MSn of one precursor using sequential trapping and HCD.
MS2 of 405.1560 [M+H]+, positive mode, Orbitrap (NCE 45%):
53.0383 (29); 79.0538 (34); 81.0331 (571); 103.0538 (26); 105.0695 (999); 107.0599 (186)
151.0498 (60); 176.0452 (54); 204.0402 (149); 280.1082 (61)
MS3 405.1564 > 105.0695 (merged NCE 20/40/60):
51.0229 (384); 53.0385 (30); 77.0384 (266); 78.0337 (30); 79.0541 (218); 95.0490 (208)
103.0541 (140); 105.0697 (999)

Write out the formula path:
C22H21N4O4+ -(C14H12N4O4)-> C8H9+
{"formula": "C22H20N4O4", "smiles": "O=C(Cn1c(=O)n(CCc2ccccc2)c(=O)c2ncccc21)NCc1ccco1"}
